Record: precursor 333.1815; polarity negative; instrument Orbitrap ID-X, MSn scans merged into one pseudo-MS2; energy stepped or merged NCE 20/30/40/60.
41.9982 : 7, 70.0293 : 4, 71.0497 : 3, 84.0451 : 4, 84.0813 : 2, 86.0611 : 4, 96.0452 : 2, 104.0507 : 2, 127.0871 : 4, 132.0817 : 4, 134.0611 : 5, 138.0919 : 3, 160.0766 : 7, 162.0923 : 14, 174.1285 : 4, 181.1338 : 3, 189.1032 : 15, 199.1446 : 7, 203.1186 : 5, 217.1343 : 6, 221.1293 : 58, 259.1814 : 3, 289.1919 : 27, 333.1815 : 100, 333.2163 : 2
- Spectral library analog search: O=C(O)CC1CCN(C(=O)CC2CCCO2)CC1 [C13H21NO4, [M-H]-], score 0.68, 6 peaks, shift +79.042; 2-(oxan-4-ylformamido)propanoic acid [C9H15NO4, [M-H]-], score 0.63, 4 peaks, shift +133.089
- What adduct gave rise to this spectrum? [M-H]-
- Elemental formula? C18H26N2O4
- What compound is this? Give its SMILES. CC(C)C1CN(C(C)C(=O)NCc2ccc(C(=O)O)cc2)CCO1
